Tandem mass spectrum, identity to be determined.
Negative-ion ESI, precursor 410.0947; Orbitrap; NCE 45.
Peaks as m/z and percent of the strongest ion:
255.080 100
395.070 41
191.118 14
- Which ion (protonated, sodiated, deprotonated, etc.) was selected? [M-H]-
- Ion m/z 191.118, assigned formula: C11H15N2O-
- Formula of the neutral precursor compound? C18H22ClN3O4S
- Proper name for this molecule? N-(3-CHLORO-4-METHOXYPHENYL)-1-OXO-2-(PROPAN-2-YL)-1H,2H,3H,4H,5H-PYRROLO[1,2-A][1,4]DIAZEPINE-8-SULFONAMIDE
- What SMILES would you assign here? N1(C(C)C)CCCn2cc(S(=O)(=O)Nc3ccc(OC)c(Cl)c3)cc2C1=O
